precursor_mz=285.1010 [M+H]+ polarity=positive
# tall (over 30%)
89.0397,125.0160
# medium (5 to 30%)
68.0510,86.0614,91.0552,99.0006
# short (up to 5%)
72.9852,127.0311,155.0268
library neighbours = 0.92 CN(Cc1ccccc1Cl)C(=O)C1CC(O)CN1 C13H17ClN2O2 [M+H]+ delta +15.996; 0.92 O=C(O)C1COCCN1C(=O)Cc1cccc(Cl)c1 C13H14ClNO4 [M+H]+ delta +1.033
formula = C13H17ClN2O3
fragments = 155.0268 C8H8ClO+, 125.0160 C7H6Cl+, 99.0006 C5H4Cl+, 91.0552 C7H7+, 89.0397 C7H5+, 86.0614 C4H8NO+, 68.0510 C4H6N+
diagnostic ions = 125.0160 = chlorobenzyl, 91.0552 = benzyl/tropylium
groups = amide; alcohol; methoxy; secondary amine; benzene ring; pyrrolidine; aryl chloride
smiles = COc1ccc(Cl)cc1CNC(=O)C1CC(O)CN1
instrument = Bruker timsTOF Pro 2
collision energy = 60 eV
